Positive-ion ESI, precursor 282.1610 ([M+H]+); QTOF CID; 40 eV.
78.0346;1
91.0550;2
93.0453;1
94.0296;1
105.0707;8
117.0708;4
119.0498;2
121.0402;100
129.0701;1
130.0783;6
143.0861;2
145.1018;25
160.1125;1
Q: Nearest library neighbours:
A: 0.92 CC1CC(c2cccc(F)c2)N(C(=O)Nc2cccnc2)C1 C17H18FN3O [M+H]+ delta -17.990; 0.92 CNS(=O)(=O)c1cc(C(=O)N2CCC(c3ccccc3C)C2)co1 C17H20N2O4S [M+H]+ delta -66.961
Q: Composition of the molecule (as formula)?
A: C17H19N3O
Q: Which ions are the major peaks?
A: 145.1018 C11H13+, 130.0783 C10H10+, 121.0402 C6H5N2O+, 117.0708 C9H9+, 105.0707 C8H9+
Q: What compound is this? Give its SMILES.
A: Cc1cccc(C2CCCN2C(=O)Nc2cccnc2)c1
Q: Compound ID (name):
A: 2-(3-methylphenyl)-N-(pyridin-3-yl)pyrrolidine-1-carboxamide
